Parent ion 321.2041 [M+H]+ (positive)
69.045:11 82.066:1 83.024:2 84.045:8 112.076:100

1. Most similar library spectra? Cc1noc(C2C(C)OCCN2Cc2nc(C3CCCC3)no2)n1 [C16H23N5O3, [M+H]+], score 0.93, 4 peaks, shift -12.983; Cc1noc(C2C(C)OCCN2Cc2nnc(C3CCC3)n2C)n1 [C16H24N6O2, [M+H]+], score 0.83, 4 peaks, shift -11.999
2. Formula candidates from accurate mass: C20H29FS (-1.8 ppm), C15H24N6O2 (+2.3 ppm), C17H33ClOS (+8.6 ppm), C15H26F6 (+9.2 ppm), C16H29FO5 (-9.6 ppm); 22 CHNOPSFCl formulas within 10 ppm
3. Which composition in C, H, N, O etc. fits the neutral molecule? C15H24N6O2
4. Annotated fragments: 112.076 C6H10NO+; 84.045 C4H6NO+; 69.045 C3H5N2+
5. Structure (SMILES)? Cc1noc(C2C(C)OCCN2Cc2ncnn2CC(C)C)n1
6. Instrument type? Bruker timsTOF Pro 2
7. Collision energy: 60 eV
8. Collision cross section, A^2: 174.8
